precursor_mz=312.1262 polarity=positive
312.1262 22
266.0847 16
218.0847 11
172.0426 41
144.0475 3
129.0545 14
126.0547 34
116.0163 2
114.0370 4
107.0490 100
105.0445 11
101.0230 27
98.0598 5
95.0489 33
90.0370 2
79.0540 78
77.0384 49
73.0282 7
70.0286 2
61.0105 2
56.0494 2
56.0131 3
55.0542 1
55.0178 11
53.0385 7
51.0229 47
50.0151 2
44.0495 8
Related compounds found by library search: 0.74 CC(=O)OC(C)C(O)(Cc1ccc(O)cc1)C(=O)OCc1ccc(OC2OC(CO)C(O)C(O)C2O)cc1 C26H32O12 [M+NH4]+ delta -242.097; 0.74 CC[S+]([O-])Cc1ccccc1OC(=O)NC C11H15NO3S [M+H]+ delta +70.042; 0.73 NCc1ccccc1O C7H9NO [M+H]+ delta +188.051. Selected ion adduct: [M+H]+. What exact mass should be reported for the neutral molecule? 311.1191. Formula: C15H21NO4S. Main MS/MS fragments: 172.0426 C7H10NO2S+; 126.0547 C6H8NO2+; 107.0490 C7H7O+; 101.0230 C4H5O3+; 95.0489 C6H7O+; 79.0540 C6H7+; 77.0384 C6H5+; 51.0229 C4H3+. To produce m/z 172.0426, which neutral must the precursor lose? C8H12O2. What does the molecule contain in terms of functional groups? ester, amide, thioether, furan. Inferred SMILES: CCOC(=O)CCC(=O)N1CCSC(c2ccco2)CC1. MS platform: Orbitrap ID-X, MSn scans merged into one pseudo-MS2. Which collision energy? merged NCE 15/20/40/60.
